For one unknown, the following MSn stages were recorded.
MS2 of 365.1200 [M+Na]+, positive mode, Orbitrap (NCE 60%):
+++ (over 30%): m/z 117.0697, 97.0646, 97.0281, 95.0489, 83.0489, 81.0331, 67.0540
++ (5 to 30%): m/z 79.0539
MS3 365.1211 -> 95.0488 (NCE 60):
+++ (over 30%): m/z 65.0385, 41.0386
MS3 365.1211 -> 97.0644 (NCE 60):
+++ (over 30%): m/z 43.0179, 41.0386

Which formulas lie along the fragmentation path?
C16H22NaO8+ -(C10H15NaO7)-> C6H7O+
C16H22NaO8+ -(C10H13NaO7)-> C6H9O+
Question: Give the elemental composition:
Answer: C16H22O8
Question: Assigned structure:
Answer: O(C(C)=O)C(C=CC(O)C(O)C1CC=CC(=O)O1)C(C)OC(C)=O
Question: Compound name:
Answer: 6-(1,2-Dihydroxy-5,6-diacetoxy-3-heptenyl)-5,6-dihydro-2H-pyran-2-one
Question: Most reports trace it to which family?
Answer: Lamiaceae
